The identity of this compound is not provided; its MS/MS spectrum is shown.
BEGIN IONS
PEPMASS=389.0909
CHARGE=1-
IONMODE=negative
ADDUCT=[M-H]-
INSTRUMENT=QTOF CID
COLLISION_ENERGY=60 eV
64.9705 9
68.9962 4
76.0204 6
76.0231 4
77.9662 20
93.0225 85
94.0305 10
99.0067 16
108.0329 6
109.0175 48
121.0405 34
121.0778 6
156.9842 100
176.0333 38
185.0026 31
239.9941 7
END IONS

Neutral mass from [M-H]-: 389.0909 + 1.0073 = 390.0982 Da.
Of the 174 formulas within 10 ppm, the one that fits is C15H17F3N4O3S (+2.1 ppm, RDBE 8).
Top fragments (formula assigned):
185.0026 C6H5N2O3S-, loss of C9H11F3N2
176.0333 C7H5F3NO-, loss of C8H11N3O2S
99.0067 C2H2F3O-, loss of C13H14N4O2S
77.9662 NO2S-, loss of C15H16F3N3O
76.0231 C2H6NS-, loss of C13H10F3N3O3
68.9962 CF3-, loss of C14H16N4O3S
64.9705 HO2S-, loss of C15H15F3N4O
Here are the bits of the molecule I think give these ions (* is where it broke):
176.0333 *c1ccc(OCC(F)(F)F)nc1
99.0067 *OCC(F)(F)F
77.9662 *NS(*)(=O)=O
68.9962 *C(F)(F)F
Pretty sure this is O=S(=O)(NCC1CCc2nccn2C1)c1ccc(OCC(F)(F)F)nc1 - formula checks out as C15H17F3N4O3S.
